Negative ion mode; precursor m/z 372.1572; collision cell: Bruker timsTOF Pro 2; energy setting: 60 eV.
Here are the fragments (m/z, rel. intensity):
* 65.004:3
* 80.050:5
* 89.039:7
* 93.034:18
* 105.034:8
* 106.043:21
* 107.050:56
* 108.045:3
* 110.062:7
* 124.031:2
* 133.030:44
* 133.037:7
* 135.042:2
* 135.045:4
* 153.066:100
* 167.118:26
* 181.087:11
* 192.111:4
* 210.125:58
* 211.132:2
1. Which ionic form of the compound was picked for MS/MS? [M-H]-
2. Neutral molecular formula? C19H23N3O5
3. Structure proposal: O=C(Cc1ccc2c(c1)OCO2)NCCCN1C(=O)NC2(CCCC2)C1=O
